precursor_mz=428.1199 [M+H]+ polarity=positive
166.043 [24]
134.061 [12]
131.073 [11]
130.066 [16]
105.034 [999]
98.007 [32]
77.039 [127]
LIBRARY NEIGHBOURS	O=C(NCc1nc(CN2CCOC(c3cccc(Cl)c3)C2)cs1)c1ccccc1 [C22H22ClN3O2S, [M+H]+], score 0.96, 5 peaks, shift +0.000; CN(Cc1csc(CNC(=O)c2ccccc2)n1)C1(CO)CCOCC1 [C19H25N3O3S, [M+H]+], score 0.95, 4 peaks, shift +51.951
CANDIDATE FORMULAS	C30H18ClN (-0.4 ppm), C22H22ClN3O2S (+1.2 ppm), C28H17N3S (-4.0 ppm), C25H18ClN3O2 (+9.1 ppm); 226 CHNOPSFCl formulas within 10 ppm
FORMULA	C22H22ClN3O2S
FRAGMENTS	105.034 C7H5O+, 98.007 C4H4NS+, 77.039 C6H5+
GROUPS	amide; tertiary amine; benzene ring; morpholine; thiazole; aryl chloride
SMILES	O=C(NCc1nc(CN2CCOC(c3ccccc3Cl)C2)cs1)c1ccccc1
INSTRUMENT	Bruker timsTOF Pro 2
COLLISION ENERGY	60 eV
CCS	195.3
